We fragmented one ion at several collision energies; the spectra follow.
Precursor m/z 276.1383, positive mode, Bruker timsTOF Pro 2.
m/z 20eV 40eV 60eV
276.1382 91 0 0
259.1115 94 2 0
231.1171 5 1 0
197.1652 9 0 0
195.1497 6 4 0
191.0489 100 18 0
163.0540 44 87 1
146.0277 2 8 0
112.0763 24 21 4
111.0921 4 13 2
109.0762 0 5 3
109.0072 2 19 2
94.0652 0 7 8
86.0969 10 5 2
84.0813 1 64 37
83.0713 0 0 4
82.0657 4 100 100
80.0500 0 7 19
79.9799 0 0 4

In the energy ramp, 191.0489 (C6H11N2O3S+) starts as the base peak and 82.0657 (C5H8N+) ends as it.
Which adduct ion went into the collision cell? [M+H]+. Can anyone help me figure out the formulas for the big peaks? 259.1115 C11H19N2O3S+; 191.0489 C6H11N2O3S+; 163.0540 C5H11N2O2S+; 112.0763 C6H10NO+; 111.0921 C6H11N2+; 84.0813 C5H10N+; 82.0657 C5H8N+; 80.0500 C5H6N+. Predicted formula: C11H21N3O3S. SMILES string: NS(=O)(=O)N1CCC(C(=O)NC2CCCC2)CC1.
